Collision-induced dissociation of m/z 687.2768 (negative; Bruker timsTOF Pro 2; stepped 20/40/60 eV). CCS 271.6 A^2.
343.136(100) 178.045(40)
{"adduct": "[2M-H]-", "formula": "C16H20N6OS", "name": "2-ethyl-N-{[5-(oxan-4-yl)-4H-1,2,4-triazol-3-yl]methyl}thieno[2,3-d]pyrimidin-4-amine", "smiles": "CCc1nc(NCc2nnc(C3CCOCC3)[nH]2)c2ccsc2n1"}
